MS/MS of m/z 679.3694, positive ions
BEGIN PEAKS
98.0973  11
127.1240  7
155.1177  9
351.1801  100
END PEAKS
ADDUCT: [2M+Na]+
NEUTRAL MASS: 328.1899
FORMULA: C18H24N4O2
GROUPS: amide, tertiary amine, benzene ring, piperidine
SMILES: Cc1ccccc1Cc1nnc(CN2CCCCC2(C)C(N)=O)o1
INSTRUMENT: Bruker timsTOF Pro 2
COLLISION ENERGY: 60 eV
CCS: 254.4
